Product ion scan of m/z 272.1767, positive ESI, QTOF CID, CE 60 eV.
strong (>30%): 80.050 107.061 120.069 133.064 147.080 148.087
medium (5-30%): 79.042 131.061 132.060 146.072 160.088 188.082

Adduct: [M+H]+
Candidate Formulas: C16H21N3O (+3.5 ppm), C11H21F4N3 (+8.3 ppm), C9H18FN9 (+9.2 ppm); 9 CHNOPSFCl formulas within 10 ppm
Formula: C16H21N3O
Rdbe: 8
Smiles: Cc1nc2cc(NC(=O)CCC3CCCC3)ccc2[nH]1
